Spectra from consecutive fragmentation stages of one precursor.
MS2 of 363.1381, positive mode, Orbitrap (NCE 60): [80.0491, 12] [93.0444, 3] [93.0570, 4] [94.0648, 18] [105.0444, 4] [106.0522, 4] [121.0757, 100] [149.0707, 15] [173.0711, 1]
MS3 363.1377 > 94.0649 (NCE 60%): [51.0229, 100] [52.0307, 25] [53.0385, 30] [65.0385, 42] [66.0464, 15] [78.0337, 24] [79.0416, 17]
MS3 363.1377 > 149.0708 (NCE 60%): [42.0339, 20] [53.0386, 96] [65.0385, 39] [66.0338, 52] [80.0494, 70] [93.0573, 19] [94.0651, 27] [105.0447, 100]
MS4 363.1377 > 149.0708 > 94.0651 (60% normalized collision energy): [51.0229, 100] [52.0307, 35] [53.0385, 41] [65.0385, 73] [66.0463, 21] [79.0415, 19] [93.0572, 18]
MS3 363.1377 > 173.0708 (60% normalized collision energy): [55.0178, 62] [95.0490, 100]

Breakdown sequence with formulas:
C18H21ClFN4O+ -(C10H12ClFN2)-> C8H9N2O+ -(C2HNO)-> C6H8N+
C18H21ClFN4O+ -(C8H12ClFN2)-> C10H9N2O+
By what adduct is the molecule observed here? [M+H]+
What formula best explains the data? C18H20ClFN4O
Structure, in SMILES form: c1cc(N2CCC(NC(=O)c3cnn(C)c3C3CC3)C2)cc(F)c1Cl
